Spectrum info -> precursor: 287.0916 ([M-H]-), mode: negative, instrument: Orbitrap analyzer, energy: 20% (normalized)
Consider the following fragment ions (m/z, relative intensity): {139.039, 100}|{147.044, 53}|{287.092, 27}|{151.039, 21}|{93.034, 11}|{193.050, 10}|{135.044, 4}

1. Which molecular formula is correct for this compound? C16H16O5
2. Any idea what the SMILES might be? COc1cc(O)cc(O)c1CCC(=O)c1ccc(O)cc1
3. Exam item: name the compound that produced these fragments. Loureirin D
